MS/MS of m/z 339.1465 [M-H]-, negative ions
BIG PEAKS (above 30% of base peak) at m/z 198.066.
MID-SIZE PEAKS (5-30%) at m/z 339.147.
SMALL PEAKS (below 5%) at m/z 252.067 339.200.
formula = C18H20N4O3
precursor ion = C18H19N4O3-
fragments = 198.066 C11H8N3O-
smiles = O=C(NCCC(=O)N1CCOCC1)c1cnc(-c2ccccc2)nc1
instrument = Bruker timsTOF Pro 2
collision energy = 20 eV
ccs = 199.1
